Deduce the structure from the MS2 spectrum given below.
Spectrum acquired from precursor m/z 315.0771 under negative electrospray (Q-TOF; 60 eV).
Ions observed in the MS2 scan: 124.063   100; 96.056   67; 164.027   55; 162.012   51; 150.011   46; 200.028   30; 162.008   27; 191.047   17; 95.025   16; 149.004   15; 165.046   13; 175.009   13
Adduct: [M-H]-
Formula: C14H13ClN6O
Smiles: O=C(Cc1c[nH]c2cc(Cl)ccc12)NC1(c2nnn[nH]2)CC1
